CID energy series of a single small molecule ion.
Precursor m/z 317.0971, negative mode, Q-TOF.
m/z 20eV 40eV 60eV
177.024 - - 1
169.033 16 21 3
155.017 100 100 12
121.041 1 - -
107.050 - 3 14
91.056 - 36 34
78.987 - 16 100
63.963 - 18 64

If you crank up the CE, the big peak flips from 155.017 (C7H7O2S-) to 78.987 (CH3O2S-).
ADDUCT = [M-H]-
FRAGMENTS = 169.033 C8H9O2S-; 155.017 C7H7O2S-; 91.056 C7H7-; 78.987 CH3O2S-; 63.963 O2S-
FORMULA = C16H18N2O3S
SMILES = Cc1ccc(S(=O)(=O)CC(C)NC(=O)c2ccncc2)cc1
